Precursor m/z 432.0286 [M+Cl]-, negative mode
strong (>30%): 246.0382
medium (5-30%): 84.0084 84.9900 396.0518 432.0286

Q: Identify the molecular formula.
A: C18H14F3NO4S
Q: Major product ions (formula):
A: 396.0518 C18H13F3NO4S-; 246.0382 C16H8NS-; 84.9900 CF3O-
Q: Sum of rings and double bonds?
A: 11
Q: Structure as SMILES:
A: O=C(NCC(O)c1ccc(-c2cccs2)o1)c1ccc(OC(F)(F)F)cc1
Q: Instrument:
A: Orbitrap ID-X, MSn scans merged into one pseudo-MS2
Q: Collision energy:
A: merged NCE 15/20/40/60
